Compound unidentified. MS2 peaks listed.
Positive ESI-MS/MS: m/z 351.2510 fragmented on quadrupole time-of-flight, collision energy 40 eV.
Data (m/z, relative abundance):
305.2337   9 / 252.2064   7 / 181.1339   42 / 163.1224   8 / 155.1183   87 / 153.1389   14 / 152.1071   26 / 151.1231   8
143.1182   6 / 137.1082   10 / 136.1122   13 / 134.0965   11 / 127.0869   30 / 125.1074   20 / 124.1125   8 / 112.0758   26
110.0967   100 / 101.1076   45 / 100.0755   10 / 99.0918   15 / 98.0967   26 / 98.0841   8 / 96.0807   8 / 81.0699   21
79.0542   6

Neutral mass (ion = [M+H]+): 351.2510 - 1.0073 = 350.2437 Da.
21 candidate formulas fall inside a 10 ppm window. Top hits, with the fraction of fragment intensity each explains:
C14H31FN6O3 -1.3 ppm, 78%
C17H30N6O2 +2.0 ppm, 100%
C15H35N4O3P -2.7 ppm, 75%
C17H35FN2O2S +9.7 ppm, 77%
Since C17H30N6O2 explains more fragment intensity than any rival, it was chosen (+2.0 ppm, RDBE 6).
What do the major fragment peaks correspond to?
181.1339 C10H17N2O+, loss of C7H14N4O
155.1183 C8H15N2O+, loss of C9H16N4O
152.1071 C9H14NO+, loss of C8H17N5O
127.0869 C6H11N2O+, loss of C11H20N4O
110.0967 C7H12N+, loss of C10H19N5O2
101.1076 C5H13N2+, loss of C12H18N4O2
98.0967 C6H12N+, loss of C11H19N5O2
Cleavage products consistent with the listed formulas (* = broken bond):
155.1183 *CCC(=O)N1CCN(C)CC1
152.1071 *C(=O)CCNC1CCCCC1*
127.0869 *C(=O)N1CCN(C)CC1
110.0967 *CNC1CCCCC1*
Our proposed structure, CN1CCN(C(=O)CCNC2CCCCC2n2cc(CO)nn2)CC1, matches the formula C17H30N6O2.
